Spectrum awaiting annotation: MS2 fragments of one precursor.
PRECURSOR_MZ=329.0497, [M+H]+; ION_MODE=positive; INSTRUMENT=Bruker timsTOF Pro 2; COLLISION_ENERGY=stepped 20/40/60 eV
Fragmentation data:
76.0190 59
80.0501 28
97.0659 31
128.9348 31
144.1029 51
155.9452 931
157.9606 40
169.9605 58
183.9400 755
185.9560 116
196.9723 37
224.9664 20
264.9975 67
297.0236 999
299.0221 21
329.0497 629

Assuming [M+H]+, what neutral mass results? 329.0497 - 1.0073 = 328.0424 Da.
Elemental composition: C13H17BrN2O3, +0.5 ppm, RDBE 6.
My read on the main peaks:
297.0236 C12H14BrN2O2+, loss of methanol (CH4O)
264.9975 C11H10BrN2O+, loss of C2H8O2
185.9560 C6H5BrNO+, loss of C7H13NO2
183.9400 C6H3BrNO+, loss of C7H15NO2
155.9452 C5H3BrN+, loss of C8H15NO3
Putative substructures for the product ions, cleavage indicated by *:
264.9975 *CC1CC(*)CN1C(=O)c1cncc(Br)c1
185.9560 *C(=O)c1cncc(Br)c1
183.9400 *C(=O)c1cncc(Br)c1
155.9452 *c1cncc(Br)c1
Structure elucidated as COCC1CC(OC)CN1C(=O)c1cncc(Br)c1; its formula is C13H17BrN2O3.
